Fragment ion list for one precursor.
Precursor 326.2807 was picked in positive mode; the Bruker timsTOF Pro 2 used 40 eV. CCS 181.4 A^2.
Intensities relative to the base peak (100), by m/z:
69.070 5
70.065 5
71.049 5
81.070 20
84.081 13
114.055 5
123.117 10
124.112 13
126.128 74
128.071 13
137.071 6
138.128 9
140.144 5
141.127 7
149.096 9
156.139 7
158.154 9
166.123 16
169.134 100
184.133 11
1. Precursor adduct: [M+H]+
2. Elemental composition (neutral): C18H35N3O2
3. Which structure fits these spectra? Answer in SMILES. CCCN1CCC(NC(=O)N2CCCC2(CO)CC(C)C)CC1
4. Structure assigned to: 2-(hydroxymethyl)-2-(2-methylpropyl)-N-(1-propylpiperidin-4-yl)pyrrolidine-1-carboxamide
